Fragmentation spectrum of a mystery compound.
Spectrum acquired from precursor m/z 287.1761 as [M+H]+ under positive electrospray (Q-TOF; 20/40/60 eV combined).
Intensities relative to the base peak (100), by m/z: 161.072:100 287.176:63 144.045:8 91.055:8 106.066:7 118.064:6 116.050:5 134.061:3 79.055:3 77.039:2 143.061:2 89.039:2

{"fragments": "161.072 C9H9N2O+; 144.045 C9H6NO+; 79.055 C6H7+", "diagnostic_ions": "77.039 = phenyl", "formula": "C17H22N2O2", "rdbe": "8", "groups": "alcohol, benzene ring, pyrimidine", "smiles": "Cc1ccc2ncn(CC(O)CC3CCCC3)c(=O)c2c1"}
